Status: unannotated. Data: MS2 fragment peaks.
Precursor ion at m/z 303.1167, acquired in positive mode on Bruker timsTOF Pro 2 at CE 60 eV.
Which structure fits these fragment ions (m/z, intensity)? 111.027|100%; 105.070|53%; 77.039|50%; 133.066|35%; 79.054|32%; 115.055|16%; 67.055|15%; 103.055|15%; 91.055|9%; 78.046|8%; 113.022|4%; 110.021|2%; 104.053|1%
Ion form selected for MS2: [M+H]+
What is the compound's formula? C16H18N2O2S
Contained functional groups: alcohol, urea, benzene ring, thiophene
What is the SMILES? N(C(=O)NC1c2ccccc2CC1O)C(C)c1cccs1
